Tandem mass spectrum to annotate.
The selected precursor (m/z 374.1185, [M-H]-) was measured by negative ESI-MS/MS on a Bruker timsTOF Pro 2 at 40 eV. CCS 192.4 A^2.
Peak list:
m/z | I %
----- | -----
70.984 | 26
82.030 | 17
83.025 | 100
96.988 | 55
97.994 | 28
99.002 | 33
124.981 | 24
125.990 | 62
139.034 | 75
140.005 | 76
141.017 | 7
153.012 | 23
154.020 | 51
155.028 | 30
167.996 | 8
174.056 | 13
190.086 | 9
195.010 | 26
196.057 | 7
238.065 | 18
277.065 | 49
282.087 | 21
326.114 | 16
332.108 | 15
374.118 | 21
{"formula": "C18H21N3O4S", "smiles": "COc1ccc(CN(C(=O)c2csc(NC(C)=O)n2)C2CC2)c(OC)c1"}
